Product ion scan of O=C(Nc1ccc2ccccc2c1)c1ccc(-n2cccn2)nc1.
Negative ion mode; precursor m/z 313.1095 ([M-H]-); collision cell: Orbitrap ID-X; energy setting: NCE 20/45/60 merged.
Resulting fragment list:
strong (>30%): 67.030 144.056 313.109
medium (5-30%): 117.045
weak (<5%): 41.998 94.029 168.045
